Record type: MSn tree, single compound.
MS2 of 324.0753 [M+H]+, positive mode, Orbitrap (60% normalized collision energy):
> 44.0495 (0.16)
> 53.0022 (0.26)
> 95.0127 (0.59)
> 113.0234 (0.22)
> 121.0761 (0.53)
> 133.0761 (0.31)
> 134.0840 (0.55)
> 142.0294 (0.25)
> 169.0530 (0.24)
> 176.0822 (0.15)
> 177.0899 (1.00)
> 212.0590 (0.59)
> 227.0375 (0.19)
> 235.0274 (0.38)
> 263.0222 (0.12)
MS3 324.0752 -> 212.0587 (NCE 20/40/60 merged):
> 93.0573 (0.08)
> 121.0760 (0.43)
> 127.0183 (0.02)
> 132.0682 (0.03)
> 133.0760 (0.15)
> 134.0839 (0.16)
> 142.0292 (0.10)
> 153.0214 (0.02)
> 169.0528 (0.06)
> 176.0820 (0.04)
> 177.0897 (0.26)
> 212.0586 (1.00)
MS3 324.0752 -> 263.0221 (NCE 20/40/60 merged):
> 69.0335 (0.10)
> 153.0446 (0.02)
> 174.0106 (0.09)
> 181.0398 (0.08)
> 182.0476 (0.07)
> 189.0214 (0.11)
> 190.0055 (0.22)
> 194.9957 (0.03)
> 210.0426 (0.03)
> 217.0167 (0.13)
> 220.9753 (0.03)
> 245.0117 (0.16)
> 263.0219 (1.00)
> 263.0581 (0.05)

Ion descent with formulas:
C14H15ClN3O4+ -(C5H4O3)-> C9H11ClN3O+
C14H15ClN3O4+ -(C2H7NO)-> C12H8ClN2O3+
Identify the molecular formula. C14H14ClN3O4
Tentative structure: O=C1NCCN1c1cc(NC(=O)C2(C(=O)O)CC2)ccc1Cl
